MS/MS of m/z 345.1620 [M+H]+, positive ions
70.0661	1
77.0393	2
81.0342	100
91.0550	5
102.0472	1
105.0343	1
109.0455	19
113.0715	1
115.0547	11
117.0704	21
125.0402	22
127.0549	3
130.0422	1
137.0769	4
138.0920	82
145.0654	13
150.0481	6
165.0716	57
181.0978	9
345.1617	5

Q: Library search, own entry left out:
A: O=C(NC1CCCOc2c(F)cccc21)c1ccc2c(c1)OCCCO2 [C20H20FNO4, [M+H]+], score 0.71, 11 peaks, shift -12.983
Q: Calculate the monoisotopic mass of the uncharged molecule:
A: 344.1536
Q: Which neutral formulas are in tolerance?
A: C10H23F2N6O3P (+2.9 ppm), C13H29ClN2O4S (+3.1 ppm), C19H21FN2O3 (+3.2 ppm), C14H27F2O5P (-4.9 ppm), C9H25FN8OS2 (-8.6 ppm); 62 CHNOPSFCl formulas within 10 ppm
Q: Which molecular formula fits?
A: C19H21FN2O3
Q: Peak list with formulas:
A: 165.0716 C10H10FO+, 125.0402 C7H6FO+, 117.0704 C9H9+, 115.0547 C9H7+, 109.0455 C7H6F+
Q: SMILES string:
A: O=C(NC1CCCOc2c(F)cccc21)N(Cc1ccoc1)C1CC1
Q: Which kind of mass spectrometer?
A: Bruker timsTOF Pro 2
Q: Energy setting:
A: 20/40/60 eV combined
Q: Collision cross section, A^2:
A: 177.3
